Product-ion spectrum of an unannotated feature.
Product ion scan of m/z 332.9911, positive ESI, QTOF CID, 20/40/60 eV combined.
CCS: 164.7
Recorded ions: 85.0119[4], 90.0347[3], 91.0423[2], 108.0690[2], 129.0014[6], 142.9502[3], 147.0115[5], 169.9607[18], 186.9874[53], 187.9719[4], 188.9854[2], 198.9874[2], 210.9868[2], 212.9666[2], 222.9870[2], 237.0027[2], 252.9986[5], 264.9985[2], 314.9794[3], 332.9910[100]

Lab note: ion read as [M+H]+, so M = 332.9911 - 1.0073 = 331.9838 Da.
Elemental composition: C11H13BrN2O3S, +2.4 ppm, RDBE 6.
Can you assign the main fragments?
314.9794 C11H12BrN2O2S+, loss of water (H2O)
252.9986 C10H10BrN2O+, loss of CH4O2S
186.9874 C6H8BrN2+, loss of C5H6O3S
169.9607 C6H5BrN+, loss of C5H9NO3S
147.0115 C5H7O3S+, loss of C6H7BrN2
129.0014 C5H5O2S+, loss of C6H9BrN2O
Interpreted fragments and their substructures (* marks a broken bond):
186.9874 *Nc1cc(C)c(Br)cn1
169.9607 *c1cc(C)c(Br)cn1
147.0115 *C(=O)C1CCS(=O)(=O)C1
With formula C11H13BrN2O3S, the structure that explains the spectrum is Cc1cc(NC(=O)C2CCS(=O)(=O)C2)ncc1Br.
